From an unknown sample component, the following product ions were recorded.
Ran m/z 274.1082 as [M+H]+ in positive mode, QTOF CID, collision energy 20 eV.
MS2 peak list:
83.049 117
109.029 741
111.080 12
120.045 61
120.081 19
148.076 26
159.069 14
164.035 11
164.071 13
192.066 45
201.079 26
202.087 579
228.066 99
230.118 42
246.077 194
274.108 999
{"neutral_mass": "273.1001", "precursor_ion": "C15H16NO4+", "fragments": "246.077 C13H12NO4+; 202.087 C12H12NO2+; 109.029 C6H5O2+", "formula": "C15H15NO4", "smiles": "CCOC(=O)c1ccc(NC(=O)c2ccc(C)o2)cc1"}
